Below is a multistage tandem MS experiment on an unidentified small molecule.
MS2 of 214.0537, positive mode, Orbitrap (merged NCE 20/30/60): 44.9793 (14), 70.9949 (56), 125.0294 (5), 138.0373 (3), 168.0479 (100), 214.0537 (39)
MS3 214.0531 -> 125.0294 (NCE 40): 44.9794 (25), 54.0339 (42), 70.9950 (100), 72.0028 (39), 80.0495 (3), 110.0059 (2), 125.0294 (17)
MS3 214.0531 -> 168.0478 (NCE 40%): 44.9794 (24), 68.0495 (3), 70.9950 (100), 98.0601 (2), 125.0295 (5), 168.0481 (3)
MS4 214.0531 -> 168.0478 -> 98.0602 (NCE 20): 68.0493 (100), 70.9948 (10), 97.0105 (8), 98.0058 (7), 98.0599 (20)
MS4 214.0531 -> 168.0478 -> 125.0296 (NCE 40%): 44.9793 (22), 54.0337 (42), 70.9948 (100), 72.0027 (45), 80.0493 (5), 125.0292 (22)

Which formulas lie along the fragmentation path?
C9H12NO3S+ -(C3H5O3)-> C6H7NS+
C9H12NO3S+ -(CH2O2)-> C8H10NOS+ -(C2H3O)-> C6H7NS+
Which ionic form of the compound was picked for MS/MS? [M+H]+. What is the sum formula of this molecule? C9H11NO3S. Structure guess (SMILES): O=C(O)Cc1csc(C2CCOC2)n1.
